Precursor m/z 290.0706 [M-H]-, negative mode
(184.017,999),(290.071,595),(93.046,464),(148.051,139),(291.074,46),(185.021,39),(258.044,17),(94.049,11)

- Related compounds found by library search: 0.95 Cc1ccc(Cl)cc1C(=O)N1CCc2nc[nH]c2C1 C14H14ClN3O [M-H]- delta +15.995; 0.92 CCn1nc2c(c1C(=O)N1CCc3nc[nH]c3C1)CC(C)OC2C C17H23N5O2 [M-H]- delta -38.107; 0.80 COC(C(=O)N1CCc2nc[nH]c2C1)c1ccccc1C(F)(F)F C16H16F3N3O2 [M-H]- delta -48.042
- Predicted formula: C14H14ClN3O2
- Product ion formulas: 184.017 C8H7ClNO2-, 148.051 C7H6N3O-, 93.046 C5H5N2-
- What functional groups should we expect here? amide, methoxy, benzene ring, imidazole, aryl chloride
- Identify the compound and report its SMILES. COc1cc(Cl)ccc1C(=O)N1CCc2nc[nH]c2C1
- Identify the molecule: 5-(4-CHLORO-2-METHOXYBENZOYL)-4,5,6,7-TETRAHYDRO-1H-IMIDAZO[4,5-C]PYRIDINE
- Which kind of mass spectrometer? Bruker timsTOF Pro 2
- Energy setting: stepped 20/40/60 eV
- CCS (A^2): 164.5
